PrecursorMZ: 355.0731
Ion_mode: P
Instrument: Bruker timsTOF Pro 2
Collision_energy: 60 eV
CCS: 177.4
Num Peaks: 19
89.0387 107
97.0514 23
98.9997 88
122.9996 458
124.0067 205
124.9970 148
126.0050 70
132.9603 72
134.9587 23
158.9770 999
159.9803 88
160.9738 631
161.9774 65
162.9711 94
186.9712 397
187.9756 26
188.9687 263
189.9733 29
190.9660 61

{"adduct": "[M+H]+", "formula": "C15H16Cl2N4O2", "smiles": "COC1CN(C(=O)c2ccc(C)c(Cl)c2Cl)CC1c1c[nH]nn1"}
